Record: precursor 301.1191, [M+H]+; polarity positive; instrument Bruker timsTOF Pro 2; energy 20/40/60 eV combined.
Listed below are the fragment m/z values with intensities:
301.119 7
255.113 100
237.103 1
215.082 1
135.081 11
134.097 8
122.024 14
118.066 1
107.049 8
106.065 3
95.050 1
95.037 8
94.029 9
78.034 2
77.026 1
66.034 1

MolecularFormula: C16H16N2O4
Inferred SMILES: CC(C)(C(=O)O)c1ccc(NC(=O)c2cc[nH]c(=O)c2)cc1
